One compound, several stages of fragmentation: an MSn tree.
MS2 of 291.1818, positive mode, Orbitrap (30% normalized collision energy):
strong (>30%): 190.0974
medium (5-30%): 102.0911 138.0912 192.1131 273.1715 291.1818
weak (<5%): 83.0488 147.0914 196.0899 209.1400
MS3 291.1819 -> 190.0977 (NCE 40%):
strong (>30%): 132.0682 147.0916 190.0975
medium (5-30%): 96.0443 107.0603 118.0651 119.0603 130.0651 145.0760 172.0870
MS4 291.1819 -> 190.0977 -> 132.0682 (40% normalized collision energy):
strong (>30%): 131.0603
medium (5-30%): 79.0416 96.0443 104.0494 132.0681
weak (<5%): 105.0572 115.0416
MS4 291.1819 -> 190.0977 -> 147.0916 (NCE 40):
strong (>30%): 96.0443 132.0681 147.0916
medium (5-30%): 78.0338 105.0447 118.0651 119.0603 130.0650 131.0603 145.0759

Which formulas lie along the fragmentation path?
C15H23N4O2+ -(C5H11NO)-> C10H12N3O+ -(C2H4NO)-> C8H8N2+
C15H23N4O2+ -(C5H11NO)-> C10H12N3O+ -(CHNO)-> C9H11N2+
Adduct	[M+H]+
Formula	C15H22N4O2
Smiles	N1(C(=O)NC2CCN(c3ccccn3)C2)CCC(OC)C1
